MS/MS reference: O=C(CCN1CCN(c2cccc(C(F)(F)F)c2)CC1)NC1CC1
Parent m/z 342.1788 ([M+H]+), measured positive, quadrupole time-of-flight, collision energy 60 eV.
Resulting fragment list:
big peaks, > 30 %: 145.0263,172.0373,200.0683
mid-size peaks, 5–30 %: 70.0653,213.0642,228.0872
small peaks, ≤ 5 %: 130.0661,131.0722,159.0426,174.0525,180.0613,188.0683,227.0792,242.1019
CCS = 186.2
